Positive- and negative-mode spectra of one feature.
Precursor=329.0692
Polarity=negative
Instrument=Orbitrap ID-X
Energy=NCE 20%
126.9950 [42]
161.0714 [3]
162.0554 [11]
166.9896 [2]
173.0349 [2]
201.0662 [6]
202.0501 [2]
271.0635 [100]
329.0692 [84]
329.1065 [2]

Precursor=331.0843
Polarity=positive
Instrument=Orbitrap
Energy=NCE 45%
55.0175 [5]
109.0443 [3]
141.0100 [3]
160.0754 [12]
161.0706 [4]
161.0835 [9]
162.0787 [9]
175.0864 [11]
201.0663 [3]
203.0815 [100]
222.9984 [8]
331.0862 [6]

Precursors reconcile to 330.0765 from 329.0692 as [M-H]-; 330.0770 from 331.0843 as [M+H]+.
Q: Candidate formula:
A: C17H15ClN2O3
Q: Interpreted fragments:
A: from the [M+H]+ precursor, 203.0815 C11H11N2O2+, 175.0864 C10H11N2O+, 162.0787 C9H10N2O+, 160.0754 C10H10NO+, 55.0175 C3H3O+
Q: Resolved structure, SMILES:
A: c1cc(Cl)ccc1OCC(=O)Nc1ccc2c(c1)CCC(=O)N2
